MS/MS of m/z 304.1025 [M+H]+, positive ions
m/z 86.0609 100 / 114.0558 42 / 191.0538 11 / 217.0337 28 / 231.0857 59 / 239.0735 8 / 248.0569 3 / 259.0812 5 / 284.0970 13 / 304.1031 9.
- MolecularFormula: C11H12F3N5O2
- Structure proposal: n1oc(C(C)(C)C(N)=O)nc1-c1cn(C)nc1C(F)(F)F
- MS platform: Bruker timsTOF Pro 2
- Collision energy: 20 eV
- Collision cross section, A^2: 160.8
